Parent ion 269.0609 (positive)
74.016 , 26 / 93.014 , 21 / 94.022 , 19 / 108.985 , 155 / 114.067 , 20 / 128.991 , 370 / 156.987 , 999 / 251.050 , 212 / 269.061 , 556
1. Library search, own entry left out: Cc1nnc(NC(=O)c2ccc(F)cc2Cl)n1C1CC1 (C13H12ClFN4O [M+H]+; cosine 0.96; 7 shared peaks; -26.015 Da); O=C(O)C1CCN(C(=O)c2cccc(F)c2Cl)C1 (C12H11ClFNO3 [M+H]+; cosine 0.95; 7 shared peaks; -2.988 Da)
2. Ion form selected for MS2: [M+H]+
3. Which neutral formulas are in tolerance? C11H10ClFN4O (+3.4 ppm), C13H10F2O4 (-4.1 ppm), C5H12ClF3N4O3 (-5.1 ppm); 38 CHNOPSFCl formulas within 10 ppm
4. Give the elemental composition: C11H10ClFN4O
5. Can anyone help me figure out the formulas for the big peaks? 251.050 C11H9ClFN4+; 156.987 C7H3ClFO+; 128.991 C6H3ClF+
6. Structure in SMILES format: c1(C)nc(NC(=O)c2c(F)cccc2Cl)n(C)n1
7. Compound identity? 2-chloro-N-(1,3-dimethyl-1H-1,2,4-triazol-5-yl)-6-fluorobenzamide
8. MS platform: Bruker timsTOF Pro 2
9. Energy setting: 20/40/60 eV combined
10. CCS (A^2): 153.9
